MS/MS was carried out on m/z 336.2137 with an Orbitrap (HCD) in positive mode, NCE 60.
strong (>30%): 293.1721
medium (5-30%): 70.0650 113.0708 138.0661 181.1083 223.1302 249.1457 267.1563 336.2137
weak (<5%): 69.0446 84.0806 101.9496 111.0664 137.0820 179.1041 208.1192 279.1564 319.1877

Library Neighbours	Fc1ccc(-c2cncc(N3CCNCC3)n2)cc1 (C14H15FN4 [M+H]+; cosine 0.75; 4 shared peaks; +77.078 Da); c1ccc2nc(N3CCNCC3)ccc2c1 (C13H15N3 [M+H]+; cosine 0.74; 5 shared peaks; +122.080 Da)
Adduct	[M+H]+
Neutral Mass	335.2070
Formula	C15H25N7O2
Groups	secondary amine; piperazine; morpholine
Smiles	C1CN(c2nc(N3CCOCC3)nc(N3CCOCC3)n2)CCN1
